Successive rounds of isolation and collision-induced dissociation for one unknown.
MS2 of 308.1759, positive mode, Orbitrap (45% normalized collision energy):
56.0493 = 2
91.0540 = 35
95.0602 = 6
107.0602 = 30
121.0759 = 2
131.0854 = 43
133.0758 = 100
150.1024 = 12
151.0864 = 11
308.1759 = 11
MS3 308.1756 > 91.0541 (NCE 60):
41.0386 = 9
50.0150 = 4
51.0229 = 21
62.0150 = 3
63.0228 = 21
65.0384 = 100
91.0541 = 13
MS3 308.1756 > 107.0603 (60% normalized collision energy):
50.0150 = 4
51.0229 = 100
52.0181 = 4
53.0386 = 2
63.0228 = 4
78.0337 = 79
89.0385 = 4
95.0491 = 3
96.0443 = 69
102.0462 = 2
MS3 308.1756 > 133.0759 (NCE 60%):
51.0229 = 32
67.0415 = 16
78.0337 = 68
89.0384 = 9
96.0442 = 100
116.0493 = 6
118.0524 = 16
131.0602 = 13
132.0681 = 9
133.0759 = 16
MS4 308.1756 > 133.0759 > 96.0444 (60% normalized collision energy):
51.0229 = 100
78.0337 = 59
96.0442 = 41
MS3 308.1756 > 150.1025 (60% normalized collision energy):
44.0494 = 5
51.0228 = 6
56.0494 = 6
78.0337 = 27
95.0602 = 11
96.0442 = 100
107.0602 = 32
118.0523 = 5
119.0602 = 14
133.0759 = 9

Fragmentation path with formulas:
C19H22N3O+ -(C12H15N3O)-> C7H7+
C19H22N3O+ -(C13H15NO)-> C6H7N2+
C19H22N3O+ -(C11H13NO)-> C8H9N2+
C19H22N3O+ -(C11H10O)-> C8H12N3+
Which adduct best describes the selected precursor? [M+H]+. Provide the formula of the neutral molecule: C19H21N3O. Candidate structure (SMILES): O=C(NC1CN(c2ccccn2)C1)C1CCCc2ccccc21.
